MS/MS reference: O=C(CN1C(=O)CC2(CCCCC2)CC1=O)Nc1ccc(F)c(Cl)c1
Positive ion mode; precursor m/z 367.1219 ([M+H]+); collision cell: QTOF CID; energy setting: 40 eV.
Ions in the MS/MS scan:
Abundant: m/z 123.081,166.123
Less abundant: m/z 81.070,109.101,137.096,194.118
Collision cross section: 186.9
